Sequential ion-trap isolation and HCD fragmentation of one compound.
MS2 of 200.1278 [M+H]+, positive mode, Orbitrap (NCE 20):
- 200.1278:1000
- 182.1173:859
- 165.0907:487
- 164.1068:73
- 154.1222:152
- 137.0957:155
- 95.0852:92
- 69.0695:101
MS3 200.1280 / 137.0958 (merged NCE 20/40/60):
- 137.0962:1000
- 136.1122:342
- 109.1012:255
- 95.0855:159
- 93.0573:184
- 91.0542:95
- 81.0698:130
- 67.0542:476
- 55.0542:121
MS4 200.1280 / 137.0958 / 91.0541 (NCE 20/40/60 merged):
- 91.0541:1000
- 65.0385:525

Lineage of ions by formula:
C10H18NO3+, minus CH5NO2 gives C9H13O+, minus C2H6O gives C7H7+
1. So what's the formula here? C10H17NO3
2. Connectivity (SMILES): CC(C)CC1CC(C(=O)O)CC(=O)N1
